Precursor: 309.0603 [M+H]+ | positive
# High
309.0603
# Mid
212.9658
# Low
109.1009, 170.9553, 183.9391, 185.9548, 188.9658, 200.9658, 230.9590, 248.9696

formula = C14H17BrN2O
smiles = O=C(NCCC1=CCCCC1)c1cncc(Br)c1
instrument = Orbitrap ID-X
collision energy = 20% (normalized)
